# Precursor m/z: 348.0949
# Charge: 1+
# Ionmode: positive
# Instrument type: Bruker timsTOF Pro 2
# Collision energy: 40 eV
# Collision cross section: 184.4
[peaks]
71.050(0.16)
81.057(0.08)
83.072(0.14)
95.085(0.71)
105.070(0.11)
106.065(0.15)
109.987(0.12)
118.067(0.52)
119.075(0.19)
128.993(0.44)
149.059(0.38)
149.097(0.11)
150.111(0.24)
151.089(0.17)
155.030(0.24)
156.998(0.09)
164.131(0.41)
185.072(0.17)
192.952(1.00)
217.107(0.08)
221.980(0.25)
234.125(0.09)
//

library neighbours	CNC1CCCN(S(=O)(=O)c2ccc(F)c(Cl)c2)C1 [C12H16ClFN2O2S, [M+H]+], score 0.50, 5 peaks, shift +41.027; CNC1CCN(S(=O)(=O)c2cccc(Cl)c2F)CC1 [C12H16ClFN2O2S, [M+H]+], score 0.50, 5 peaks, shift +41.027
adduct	[M+NH4]+
formula	C14H16ClFN2O2S
smiles	N#CC(NS(=O)(=O)c1cccc(Cl)c1F)C1CCCCC1
